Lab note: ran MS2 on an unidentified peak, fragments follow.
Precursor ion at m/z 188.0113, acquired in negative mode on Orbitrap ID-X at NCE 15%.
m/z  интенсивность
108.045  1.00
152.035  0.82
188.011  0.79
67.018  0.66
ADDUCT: [M-H]-
FORMULA: C7H8ClNO3
SMILES: Cc1noc(Cl)c1CCC(=O)O
